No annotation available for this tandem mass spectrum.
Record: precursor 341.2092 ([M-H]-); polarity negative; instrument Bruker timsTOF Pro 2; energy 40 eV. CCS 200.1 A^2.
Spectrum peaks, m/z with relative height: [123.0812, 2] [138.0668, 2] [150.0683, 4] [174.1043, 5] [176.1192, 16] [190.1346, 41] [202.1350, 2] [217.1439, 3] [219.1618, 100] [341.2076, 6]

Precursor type [M-H]-; M(neutral) = 341.2092 + 1.0073 = 342.2165 Da.
At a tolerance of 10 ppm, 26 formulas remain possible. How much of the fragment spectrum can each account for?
C18H26N6O -1.0 ppm, 100%
C17H30N2O5 +2.9 ppm, 100%
C15H27FN6O2 -4.3 ppm, 100%
C16H31N4O2P -5.8 ppm, 100%
C18H26N6O and C17H30N2O5 tie on the fragments. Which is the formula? C18H26N6O (-1.0 ppm, RDBE 9).
The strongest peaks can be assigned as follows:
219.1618 C12H19N4-, loss of C6H6N2O
217.1439 C12H17N4-, loss of C6H8N2O
190.1346 C11H16N3-, loss of C7H9N3O
176.1192 C10H14N3-, loss of C8H11N3O
174.1043 C10H12N3-, loss of C8H13N3O
150.0683 C7H8N3O-, loss of C11H17N3
Bond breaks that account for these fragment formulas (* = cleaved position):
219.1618 *N1CC(c2nc(C(C)C)n[nH]2)C(C2CC2)C1
217.1439 *N1CC(c2nc(C(C)C)n[nH]2)C(C2CC2)C1
176.1192 *C(c1nc(C(C)C)n[nH]1)C(*)C1CC1
174.1043 *C(c1nc(C(C)C)n[nH]1)C(*)C1CC1
The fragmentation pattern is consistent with Cc1[nH]nc(C(=O)N2CC(c3nc(C(C)C)n[nH]3)C(C3CC3)C2)c1C, formula C18H26N6O.
